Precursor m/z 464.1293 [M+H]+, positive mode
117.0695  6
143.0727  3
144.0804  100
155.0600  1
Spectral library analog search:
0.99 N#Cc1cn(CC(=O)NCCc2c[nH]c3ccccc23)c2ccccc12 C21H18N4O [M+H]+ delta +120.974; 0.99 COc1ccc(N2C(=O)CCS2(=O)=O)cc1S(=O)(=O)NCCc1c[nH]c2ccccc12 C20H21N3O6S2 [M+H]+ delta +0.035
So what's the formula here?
C21H25N3O5S2
Assign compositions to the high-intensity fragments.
144.0804 C10H10N+, 143.0727 C10H9N+
Annotation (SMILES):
COc1ccc(N2CCCCS2(=O)=O)cc1S(=O)(=O)NCCc1c[nH]c2ccccc12
MS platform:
Orbitrap ID-X
Collision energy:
NCE 60%
